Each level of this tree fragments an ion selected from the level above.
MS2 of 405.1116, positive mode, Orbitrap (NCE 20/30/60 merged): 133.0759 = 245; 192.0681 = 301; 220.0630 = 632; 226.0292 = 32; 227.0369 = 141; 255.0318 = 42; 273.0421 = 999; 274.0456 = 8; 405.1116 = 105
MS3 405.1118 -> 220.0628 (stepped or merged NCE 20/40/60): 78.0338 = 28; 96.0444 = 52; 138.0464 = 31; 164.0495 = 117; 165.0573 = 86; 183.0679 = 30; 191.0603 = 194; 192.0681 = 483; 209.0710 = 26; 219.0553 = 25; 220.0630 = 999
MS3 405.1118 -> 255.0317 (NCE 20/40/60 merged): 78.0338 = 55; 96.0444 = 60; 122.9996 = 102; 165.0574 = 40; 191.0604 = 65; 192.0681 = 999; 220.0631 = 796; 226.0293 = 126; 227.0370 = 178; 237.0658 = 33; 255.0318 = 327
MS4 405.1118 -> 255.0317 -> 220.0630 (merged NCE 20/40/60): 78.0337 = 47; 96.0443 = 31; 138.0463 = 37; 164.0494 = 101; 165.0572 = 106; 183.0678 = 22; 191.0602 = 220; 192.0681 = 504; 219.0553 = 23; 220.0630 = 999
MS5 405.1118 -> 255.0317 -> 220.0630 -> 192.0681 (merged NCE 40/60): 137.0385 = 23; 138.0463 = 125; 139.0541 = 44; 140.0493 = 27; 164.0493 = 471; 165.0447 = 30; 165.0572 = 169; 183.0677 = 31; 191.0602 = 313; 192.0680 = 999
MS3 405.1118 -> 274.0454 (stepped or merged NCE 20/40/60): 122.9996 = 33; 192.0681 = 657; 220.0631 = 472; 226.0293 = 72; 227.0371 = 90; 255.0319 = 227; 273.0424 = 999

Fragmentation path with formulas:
C22H18ClN4O2+ -(C8H10N2O)-> C14H8ClN2O+ -(Cl)-> C14H8N2O+ -(CO)-> C13H8N2+
Question: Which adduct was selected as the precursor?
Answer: [M+H]+
Question: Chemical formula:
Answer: C22H17ClN4O2
Question: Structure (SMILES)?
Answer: CC(=O)Nc1ccc(NC(=O)c2nc3ccccn3c2-c2ccc(Cl)cc2)cc1
Question: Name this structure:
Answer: 3-(4-CHLOROPHENYL)-N-(4-ACETAMIDOPHENYL)IMIDAZO[1,2-A]PYRIDINE-2-CARBOXAMIDE
